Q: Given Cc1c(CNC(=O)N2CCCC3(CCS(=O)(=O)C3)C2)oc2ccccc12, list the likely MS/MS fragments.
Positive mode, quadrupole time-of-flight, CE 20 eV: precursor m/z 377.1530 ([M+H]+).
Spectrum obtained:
145.0652 53
216.0692 445
245.0955 999
